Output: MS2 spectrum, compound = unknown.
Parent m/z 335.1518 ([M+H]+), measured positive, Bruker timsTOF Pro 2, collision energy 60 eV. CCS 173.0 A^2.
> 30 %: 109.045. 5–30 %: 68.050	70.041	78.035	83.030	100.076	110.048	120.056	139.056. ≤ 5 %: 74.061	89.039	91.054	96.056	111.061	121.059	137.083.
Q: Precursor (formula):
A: C16H20FN4O3+
Q: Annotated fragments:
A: 139.056 C8H8FO+, 109.045 C7H6F+, 83.030 C5H4F+, 70.041 C2H4N3+, 68.050 C4H6N+
Q: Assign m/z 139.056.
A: C8H8FO+
Q: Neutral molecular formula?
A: C16H19FN4O3
Q: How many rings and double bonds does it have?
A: 9
Q: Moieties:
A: amide; methoxy; benzene ring; pyrrolidine; aryl fluoride
Q: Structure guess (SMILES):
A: COc1ccc(F)cc1CC(=O)N1CC(OC)CC1c1ncn[nH]1
Q: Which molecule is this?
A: 2-(5-fluoro-2-methoxyphenyl)-1-[(2S,4R)-4-methoxy-2-(1H-1,2,4-triazol-5-yl)pyrrolidin-1-yl]ethan-1-one
